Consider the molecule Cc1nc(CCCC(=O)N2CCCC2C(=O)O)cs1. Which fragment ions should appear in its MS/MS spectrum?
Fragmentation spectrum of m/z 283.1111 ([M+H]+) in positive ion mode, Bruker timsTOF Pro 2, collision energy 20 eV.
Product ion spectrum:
116.0710 3
140.0534 7
168.0483 100
186.0588 6
283.1121 44
CCS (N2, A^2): 160.2
